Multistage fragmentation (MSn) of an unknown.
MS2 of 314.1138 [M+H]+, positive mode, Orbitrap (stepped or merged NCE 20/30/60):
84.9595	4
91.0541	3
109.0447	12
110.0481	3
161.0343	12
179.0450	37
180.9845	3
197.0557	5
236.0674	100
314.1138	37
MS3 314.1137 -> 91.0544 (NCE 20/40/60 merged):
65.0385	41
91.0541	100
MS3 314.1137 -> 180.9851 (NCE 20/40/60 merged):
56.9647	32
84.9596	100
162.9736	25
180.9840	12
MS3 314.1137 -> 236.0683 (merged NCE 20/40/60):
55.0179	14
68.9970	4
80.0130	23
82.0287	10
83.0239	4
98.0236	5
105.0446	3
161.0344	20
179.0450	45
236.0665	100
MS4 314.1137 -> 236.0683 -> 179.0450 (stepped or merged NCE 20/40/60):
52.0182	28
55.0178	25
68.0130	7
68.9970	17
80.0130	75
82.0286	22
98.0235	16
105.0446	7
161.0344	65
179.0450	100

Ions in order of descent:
C16H16N3O4+ -(C9H9N3O4)-> C7H7+
C16H16N3O4+ -(C6H6)-> C10H10N3O4+ -(C2H3NO)-> C8H7N2O3+
Empirical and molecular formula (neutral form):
C16H15N3O4
Translate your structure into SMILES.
Cn1c(=O)c2c(=O)c(Cc3ccccc3)c(O)[nH]c2n(C)c1=O
